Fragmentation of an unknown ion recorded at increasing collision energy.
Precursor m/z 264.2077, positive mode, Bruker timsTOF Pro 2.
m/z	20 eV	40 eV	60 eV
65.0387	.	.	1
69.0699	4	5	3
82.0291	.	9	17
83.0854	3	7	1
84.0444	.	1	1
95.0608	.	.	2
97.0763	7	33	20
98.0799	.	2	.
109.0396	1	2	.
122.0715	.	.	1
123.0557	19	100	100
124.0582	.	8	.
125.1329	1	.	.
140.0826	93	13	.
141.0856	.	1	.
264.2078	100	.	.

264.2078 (C15H26N3O+) rules the low-energy spectrum, and 123.0557 (C6H7N2O+) rules the high-energy one.
1. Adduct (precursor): [M+H]+
2. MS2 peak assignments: 140.0826 C6H10N3O+; 123.0557 C6H7N2O+; 97.0763 C5H9N2+; 82.0291 C4H4NO+
3. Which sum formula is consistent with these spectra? C15H25N3O
4. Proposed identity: N-(1-cyclohexylpropyl)-1,5-dimethyl-1H-pyrazole-4-carboxamide
5. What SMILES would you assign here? CCC(NC(=O)c1cnn(C)c1C)C1CCCCC1
